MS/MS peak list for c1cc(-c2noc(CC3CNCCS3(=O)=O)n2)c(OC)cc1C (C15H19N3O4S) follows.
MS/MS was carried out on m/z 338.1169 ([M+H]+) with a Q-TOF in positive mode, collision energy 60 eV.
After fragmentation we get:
major (>30%):
96.045, 107.049, 147.056
moderate (5-30%):
77.039, 91.055, 93.058, 134.060, 148.063
